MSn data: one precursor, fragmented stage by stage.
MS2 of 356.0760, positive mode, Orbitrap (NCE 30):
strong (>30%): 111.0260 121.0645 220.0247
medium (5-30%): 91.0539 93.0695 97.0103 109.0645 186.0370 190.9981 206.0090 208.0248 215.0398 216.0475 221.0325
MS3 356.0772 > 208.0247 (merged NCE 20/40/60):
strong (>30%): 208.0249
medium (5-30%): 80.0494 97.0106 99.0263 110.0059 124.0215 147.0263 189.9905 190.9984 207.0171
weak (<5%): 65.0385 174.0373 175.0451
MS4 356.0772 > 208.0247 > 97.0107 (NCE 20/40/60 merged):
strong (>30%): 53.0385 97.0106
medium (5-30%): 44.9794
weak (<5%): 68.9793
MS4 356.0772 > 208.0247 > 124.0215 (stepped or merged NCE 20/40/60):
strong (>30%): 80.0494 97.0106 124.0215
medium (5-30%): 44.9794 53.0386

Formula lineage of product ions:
C19H18NO2S2+ -(C9H8O2)-> C10H10NS2+ -(C5H5NS)-> C5H5S+
C19H18NO2S2+ -(C9H8O2)-> C10H10NS2+ -(C4H4S)-> C6H6NS+
What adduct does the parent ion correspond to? [M+H-H2O]+. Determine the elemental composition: C19H19NO3S2. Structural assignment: s1cccc1C(O)(CNC(=O)COc1ccccc1C)c1cccs1.
